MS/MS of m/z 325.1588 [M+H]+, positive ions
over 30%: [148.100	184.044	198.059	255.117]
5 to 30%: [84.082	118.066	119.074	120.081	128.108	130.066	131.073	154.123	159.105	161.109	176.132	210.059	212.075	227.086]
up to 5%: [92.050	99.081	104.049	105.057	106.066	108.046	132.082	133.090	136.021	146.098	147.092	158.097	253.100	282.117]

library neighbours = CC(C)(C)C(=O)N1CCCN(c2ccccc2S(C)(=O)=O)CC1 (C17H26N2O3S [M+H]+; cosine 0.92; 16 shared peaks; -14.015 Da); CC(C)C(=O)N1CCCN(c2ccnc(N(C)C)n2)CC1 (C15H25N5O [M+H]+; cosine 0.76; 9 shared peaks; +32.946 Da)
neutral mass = 324.1508
candidate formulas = C13H25FN2O4S (-1.2 ppm), C16H24N2O3S (+2.3 ppm), C14H26F2N2S2 (+3.0 ppm), C18H22F2O3 (-6.7 ppm), C13H28N2O3S2 (-8.1 ppm); 39 CHNOPSFCl formulas within 10 ppm
formula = C16H24N2O3S
smiles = CC(C)C(=O)N1CCCN(c2ccccc2S(C)(=O)=O)CC1
instrument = Bruker timsTOF Pro 2
collision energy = 40 eV
ccs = 168.6
